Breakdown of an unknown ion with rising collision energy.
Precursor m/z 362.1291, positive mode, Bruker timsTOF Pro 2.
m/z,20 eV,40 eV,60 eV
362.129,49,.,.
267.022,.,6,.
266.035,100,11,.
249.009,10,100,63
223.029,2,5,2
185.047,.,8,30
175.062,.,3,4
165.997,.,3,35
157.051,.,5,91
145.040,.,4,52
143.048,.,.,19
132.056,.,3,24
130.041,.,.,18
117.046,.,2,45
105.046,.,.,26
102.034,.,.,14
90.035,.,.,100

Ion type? [M+H]+. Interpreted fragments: 266.035 C9H8N5O3S+; 249.009 C9H5N4O3S+; 185.047 C9H5N4O+; 157.051 C8H5N4+. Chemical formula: C16H19N5O3S. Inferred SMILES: CC1CCC(NC(=O)c2nc3n(n2)-c2ccccc2S(=O)(=O)N3)CC1.
